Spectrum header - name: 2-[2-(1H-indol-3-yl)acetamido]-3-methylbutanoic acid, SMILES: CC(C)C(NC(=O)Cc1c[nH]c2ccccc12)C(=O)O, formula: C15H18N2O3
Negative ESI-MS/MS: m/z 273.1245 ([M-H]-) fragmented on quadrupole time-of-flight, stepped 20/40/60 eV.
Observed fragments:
116.072 (100, C5H10NO2-), 128.051 (4, C9H6N-), 156.046 (6, C10H6NO-), 273.125 (15, C15H17N2O3-)
